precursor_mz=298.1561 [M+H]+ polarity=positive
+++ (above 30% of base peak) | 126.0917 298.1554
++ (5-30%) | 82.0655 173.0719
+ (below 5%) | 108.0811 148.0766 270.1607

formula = C17H19N3O2
smiles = Cc1ccc2oc(-c3noc(CC4CNCC4C)n3)cc2c1
instrument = Bruker timsTOF Pro 2
collision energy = 20 eV
